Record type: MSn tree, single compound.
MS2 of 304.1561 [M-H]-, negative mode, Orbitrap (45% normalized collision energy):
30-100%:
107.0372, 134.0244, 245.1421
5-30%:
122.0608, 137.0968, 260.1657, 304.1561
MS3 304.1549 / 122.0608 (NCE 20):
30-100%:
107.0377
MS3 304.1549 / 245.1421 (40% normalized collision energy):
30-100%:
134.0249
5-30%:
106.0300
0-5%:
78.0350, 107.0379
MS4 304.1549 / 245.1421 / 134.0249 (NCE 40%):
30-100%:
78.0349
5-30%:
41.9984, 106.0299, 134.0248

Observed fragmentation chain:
C17H22NO4-, minus C10H14O3 gives C7H8NO-
C17H22NO4-, minus C2H3O2 gives C15H19NO2-, minus C8H15 gives C7H4NO2-
{"formula": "C17H23NO4", "smiles": "O(C)c1ccc(NC(=O)C2CCC(C)(C(=O)O)C2(C)C)cc1", "name": "3-[(4-Methoxyanilino)carbonyl]-1,2,2-trimethylcyclopentanecarboxylic acid"}
